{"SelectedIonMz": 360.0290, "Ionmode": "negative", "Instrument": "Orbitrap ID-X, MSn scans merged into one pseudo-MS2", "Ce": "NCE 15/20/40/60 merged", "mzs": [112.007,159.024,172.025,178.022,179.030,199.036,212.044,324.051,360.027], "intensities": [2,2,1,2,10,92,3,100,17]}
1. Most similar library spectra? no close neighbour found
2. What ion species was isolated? [M+Cl]-
3. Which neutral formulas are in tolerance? C18H15NOS2 (+0.3 ppm), C10H8F5N5O2 (-0.7 ppm), C15H11ClF3N3 (+0.7 ppm), C8H19ClF2N3O2PS (+1.2 ppm), C14H16Cl2F3N (-4.9 ppm); 39 CHNOPSFCl formulas within 5 ppm
4. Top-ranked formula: C15H11ClF3N3
5. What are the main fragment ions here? 324.051 C15H10ClF3N3-; 212.044 C9H5F3N3-
6. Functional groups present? benzene ring; imidazole; trifluoromethyl; aryl chloride
7. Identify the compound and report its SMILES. Nc1nc2cc(C(F)(F)F)ccc2n1Cc1ccc(Cl)cc1
